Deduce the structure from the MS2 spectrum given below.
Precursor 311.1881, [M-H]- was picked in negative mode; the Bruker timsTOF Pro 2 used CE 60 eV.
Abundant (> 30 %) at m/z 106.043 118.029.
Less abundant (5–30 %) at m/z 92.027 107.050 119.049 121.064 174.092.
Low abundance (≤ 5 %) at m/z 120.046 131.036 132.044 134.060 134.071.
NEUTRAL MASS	312.1950
FRAGMENTS	174.092 C11H12NO-, 121.064 C8H9O-, 119.049 C8H7O-, 118.029 C7H4NO-, 107.050 C7H7O-, 106.043 C5H4N3-, 92.027 C4H2N3-
FORMULA	C18H24N4O
RDBE	9
SMILES	Cn1c(CN(Cc2cccc(O)c2)CC2CC2)nnc1C1CC1
NAME	3-({[(5-cyclopropyl-4-methyl-4H-1,2,4-triazol-3-yl)methyl](cyclopropylmethyl)amino}methyl)phenol
